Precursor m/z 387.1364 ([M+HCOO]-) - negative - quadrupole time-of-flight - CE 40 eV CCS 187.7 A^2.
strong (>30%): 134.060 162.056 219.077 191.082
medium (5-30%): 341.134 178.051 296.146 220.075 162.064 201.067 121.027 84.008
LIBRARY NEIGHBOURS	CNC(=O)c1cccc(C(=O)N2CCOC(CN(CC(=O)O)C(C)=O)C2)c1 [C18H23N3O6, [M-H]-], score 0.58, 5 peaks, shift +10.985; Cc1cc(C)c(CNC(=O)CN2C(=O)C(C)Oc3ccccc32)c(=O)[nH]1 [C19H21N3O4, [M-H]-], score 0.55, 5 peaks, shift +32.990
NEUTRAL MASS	342.1380
FORMULA	C19H19FN2O3
NEUTRAL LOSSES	CH2O2 (formic acid from the adduct) to 341.134
GROUPS	amide, alcohol, benzene ring, pyrrolidine, aryl fluoride
SMILES	c1(C(=O)N2CC(O)CC2c2ccc(F)cc2)cccc(C(=O)NC)c1
